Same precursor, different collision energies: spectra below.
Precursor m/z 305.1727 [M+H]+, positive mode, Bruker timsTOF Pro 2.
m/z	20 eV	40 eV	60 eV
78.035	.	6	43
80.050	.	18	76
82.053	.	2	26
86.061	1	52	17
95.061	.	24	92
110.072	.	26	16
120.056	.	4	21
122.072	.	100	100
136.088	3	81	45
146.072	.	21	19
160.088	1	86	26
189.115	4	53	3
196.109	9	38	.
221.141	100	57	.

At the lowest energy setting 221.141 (C11H17N4O+) is the base peak; at the highest, 122.072 (C6H8N3+) is.
Which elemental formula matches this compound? C14H20N6O2. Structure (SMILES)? COC1CC(c2nc(C3CC3)n[nH]2)N(Cc2noc(C)n2)C1.
